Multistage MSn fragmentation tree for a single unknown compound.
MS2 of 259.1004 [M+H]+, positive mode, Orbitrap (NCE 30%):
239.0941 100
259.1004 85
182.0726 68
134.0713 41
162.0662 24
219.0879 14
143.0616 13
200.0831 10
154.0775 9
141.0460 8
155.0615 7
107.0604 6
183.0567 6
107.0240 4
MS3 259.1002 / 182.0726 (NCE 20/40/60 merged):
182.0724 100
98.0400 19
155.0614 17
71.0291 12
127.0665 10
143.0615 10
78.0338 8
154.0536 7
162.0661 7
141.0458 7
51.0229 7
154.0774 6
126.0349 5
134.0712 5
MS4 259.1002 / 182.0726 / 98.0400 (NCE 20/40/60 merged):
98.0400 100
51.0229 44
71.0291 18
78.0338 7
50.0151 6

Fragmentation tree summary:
C10H13F2N4O2+, minus C2H4FNO gives C8H9FN3O+
Which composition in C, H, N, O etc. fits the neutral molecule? C10H12F2N4O2
Report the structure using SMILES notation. Cn1c(NCC(C)(F)F)c(C#N)c(=O)n(C)c1=O
